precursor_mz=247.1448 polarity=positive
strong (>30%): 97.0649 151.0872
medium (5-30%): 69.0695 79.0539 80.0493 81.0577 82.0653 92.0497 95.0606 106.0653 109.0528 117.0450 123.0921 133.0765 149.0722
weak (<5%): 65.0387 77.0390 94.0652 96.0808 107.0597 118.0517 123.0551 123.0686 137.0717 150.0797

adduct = [M+H]+
formula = C14H18N2O2
fragments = 151.0872 C8H11N2O+; 133.0765 C8H9N2+; 123.0921 C7H11N2+; 109.0528 C6H7NO+; 106.0653 C7H8N+; 97.0649 C6H9O+; 92.0497 C6H6N+; 80.0493 C5H6N+
groups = amide, pyridine
smiles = Cc1ccc2c(n1)OCCN2C(=O)C1CC1(C)C
instrument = Bruker timsTOF Pro 2
collision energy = 40 eV
ccs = 155.7
